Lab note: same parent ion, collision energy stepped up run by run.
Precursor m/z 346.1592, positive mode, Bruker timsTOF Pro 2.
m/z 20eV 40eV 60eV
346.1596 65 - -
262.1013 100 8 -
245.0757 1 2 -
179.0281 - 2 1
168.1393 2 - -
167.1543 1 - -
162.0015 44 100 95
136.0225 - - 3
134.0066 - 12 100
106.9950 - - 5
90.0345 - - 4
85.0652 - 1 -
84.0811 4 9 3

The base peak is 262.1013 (C13H16N3OS+) when the collision energy is low and 134.0066 (C7H4NS+) when it is high.
Precursor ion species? [M+H]+
Determine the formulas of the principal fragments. 262.1013 C13H16N3OS+, 162.0015 C8H4NOS+, 134.0066 C7H4NS+
Which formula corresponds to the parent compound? C18H23N3O2S
Identify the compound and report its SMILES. CC(C)CC(=O)N1CCC(NC(=O)c2ccc3ncsc3c2)CC1
